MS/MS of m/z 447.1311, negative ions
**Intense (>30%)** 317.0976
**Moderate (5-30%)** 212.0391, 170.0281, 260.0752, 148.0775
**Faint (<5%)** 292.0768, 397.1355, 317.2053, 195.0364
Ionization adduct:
[M-H]-
Which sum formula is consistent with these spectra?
C21H22F2N4O3S
Fragmentation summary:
260.0752 C14H14NO2S-; 212.0391 C9H10NO3S-; 170.0281 C7H8NO2S-
Structure, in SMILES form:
c1(CNS(=O)(=O)c2ccc(C)c(C(=O)N(C)Cc3nccn3C(F)F)c2)ccccc1
Instrument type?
Bruker timsTOF Pro 2
Collision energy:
40 eV
CCS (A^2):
197.5
